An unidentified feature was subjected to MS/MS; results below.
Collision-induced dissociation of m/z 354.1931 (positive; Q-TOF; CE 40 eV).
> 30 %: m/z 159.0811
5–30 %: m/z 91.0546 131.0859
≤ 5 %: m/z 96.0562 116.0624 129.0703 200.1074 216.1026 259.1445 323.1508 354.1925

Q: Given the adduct [M+H]+, what is the neutral mass? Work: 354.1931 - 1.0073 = 353.1858 Da.
35 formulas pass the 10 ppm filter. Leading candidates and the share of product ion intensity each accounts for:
C16H24FN5O3 -1.4 ppm, 98%
C19H23N5O2 +1.8 ppm, 100%
C17H28N3O3P -2.8 ppm, 98%
C14H24ClN9 +4.3 ppm, 96%
C16H27N5O2S -7.7 ppm, 98%
Rather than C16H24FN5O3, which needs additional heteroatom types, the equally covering C19H23N5O2 is selected (+1.8 ppm, RDBE 11).
Product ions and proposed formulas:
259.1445 C15H19N2O2+, loss of C4H5N3
159.0811 C11H11O+, loss of C8H13N5O
131.0859 C10H11+, loss of C9H13N5O2
96.0562 C4H6N3+, loss of C15H18N2O2
91.0546 C7H7+, loss of C12H17N5O2; benzyl/tropylium
Fragment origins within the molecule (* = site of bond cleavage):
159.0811 *C(=O)c1ccc2c(c1)CCCC2
131.0859 *c1ccc2c(c1)CCCC2
The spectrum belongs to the C19H23N5O2 compound CNC(=O)C1Cn2c(C)nnc2CN1C(=O)c1ccc2c(c1)CCCC2.
